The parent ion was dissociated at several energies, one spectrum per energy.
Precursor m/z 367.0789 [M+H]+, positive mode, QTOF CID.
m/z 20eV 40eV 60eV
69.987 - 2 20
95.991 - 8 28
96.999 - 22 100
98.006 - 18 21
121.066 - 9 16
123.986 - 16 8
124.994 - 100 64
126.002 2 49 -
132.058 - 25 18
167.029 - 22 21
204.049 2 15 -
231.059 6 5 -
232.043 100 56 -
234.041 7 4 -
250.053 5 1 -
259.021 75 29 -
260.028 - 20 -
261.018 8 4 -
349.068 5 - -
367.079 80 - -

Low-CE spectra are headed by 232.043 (C12H10NO2S+); high-CE spectra are headed by 96.999 (C4H3NS+).
Fragments: 260.028 C9H12N2O3S2+; 259.021 C9H11N2O3S2+; 232.043 C12H10NO2S+; 204.049 C11H10NOS+; 167.029 C7H7N2OS+; 126.002 C5H4NOS+; 124.994 C5H3NOS+; 123.986 C5H2NOS+
Formula: C16H18N2O4S2
Smiles: c1(OCc2nc(C(=O)NC3CCS(=O)(=O)C3)cs2)ccc(C)cc1
Name: N-(1,1-dioxo-1lambda6-thiolan-3-yl)-2-[(4-methylphenoxy)methyl]-1,3-thiazole-4-carboxamide
